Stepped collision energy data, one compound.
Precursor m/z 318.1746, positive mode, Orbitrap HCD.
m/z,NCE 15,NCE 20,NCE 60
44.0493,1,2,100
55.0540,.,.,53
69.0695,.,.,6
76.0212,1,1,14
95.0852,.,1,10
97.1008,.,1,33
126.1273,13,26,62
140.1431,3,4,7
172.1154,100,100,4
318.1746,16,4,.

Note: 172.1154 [C9H18NS+] is the top peak at low CE, replaced by 44.0493 [C2H6N+] once the energy is high.
1. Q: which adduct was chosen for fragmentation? [M+H]+
2. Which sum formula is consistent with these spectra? C16H23N5S
3. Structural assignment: c1cccc(-n2nnnc2SCCNCC2CCCCC2)c1
